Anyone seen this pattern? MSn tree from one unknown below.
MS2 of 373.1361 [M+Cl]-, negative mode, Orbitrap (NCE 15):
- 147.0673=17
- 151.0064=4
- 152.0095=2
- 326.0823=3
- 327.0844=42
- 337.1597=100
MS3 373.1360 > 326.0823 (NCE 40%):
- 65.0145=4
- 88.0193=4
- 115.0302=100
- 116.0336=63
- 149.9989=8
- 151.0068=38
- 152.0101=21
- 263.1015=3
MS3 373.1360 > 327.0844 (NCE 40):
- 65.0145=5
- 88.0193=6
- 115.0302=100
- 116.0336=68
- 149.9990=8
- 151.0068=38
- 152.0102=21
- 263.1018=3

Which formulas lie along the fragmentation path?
C15H20ClF2N6O- -(CH6N2)-> C14H14ClF2N4O-
Anyone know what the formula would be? C15H20F2N6O. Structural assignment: Cc1cc2nccc(NC(=O)NC3CCN(CC(F)F)CC3)n2n1.
